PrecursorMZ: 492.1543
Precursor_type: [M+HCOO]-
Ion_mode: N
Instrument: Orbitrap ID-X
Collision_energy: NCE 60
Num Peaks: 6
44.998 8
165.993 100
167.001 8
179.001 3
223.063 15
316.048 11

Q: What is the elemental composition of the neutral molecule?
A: C22H26ClN3O5
Q: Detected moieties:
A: amide; methoxy; benzene ring; pyrazole; aryl chloride
Q: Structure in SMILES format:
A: COc1cc(NC(=O)Cn2c3ccc(Cl)cc3c(=O)n2C(C)(C)C)cc(OC)c1OC
